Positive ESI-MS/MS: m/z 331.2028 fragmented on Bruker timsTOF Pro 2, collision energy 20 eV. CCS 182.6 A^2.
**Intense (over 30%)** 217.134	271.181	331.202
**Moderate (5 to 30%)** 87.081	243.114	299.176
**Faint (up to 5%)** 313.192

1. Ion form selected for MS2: [M+H]+
2. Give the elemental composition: C19H26N2O3
3. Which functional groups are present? amide, methoxy, benzene ring, piperidine
4. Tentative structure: CCCC(OC)C(=O)N1CCC(c2nc3cccc(C)c3o2)CC1
5. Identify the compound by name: 2-methoxy-1-[4-(7-methyl-1,3-benzoxazol-2-yl)piperidin-1-yl]pentan-1-one
